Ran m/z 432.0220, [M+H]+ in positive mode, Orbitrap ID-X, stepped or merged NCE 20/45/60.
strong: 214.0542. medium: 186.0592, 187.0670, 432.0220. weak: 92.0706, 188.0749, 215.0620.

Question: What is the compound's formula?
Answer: C15H15FIN3O3
Question: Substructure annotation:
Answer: amide, alcohol, aniline nitrogen, benzene ring, pyridine, aryl fluoride
Question: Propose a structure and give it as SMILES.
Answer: OCC(O)CNC(=O)c1ccncc1Nc1ccc(I)cc1F
Question: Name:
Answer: Pimasertib
